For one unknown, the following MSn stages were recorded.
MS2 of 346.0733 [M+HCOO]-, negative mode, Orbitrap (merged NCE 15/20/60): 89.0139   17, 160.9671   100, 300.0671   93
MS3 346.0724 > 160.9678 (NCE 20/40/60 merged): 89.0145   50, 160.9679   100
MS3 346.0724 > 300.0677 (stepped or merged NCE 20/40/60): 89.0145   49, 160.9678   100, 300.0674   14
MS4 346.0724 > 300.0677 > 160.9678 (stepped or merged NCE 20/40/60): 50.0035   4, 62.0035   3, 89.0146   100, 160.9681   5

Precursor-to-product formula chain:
C14H18Cl2N3O3- -(C9H15NO3)-> C5H3Cl2N2-
C14H18Cl2N3O3- -(CH2O2)-> C13H16Cl2N3O- -(C8H13NO)-> C5H3Cl2N2-
- Top-ranked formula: C13H17Cl2N3O
- Which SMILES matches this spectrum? O=C(Nc1cc(Cl)nc(Cl)c1)NC1CCCCCC1
